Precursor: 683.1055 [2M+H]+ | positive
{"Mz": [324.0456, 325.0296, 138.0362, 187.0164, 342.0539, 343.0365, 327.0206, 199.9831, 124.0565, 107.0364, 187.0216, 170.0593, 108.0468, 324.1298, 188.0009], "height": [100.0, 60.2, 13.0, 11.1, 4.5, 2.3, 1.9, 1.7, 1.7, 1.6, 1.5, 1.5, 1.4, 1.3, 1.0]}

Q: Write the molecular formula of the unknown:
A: C13H12FN3O5S
Q: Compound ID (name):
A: 4-(5-carbamoyl-1-methyl-1H-pyrrole-3-sulfonamido)-2-fluorobenzoic acid
Q: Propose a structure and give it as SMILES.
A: NC(=O)c1cc(S(=O)(=O)Nc2ccc(C(=O)O)c(F)c2)cn1C
Q: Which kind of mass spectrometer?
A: Bruker timsTOF Pro 2
Q: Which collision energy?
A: stepped 20/40/60 eV
Q: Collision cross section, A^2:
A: 227.4
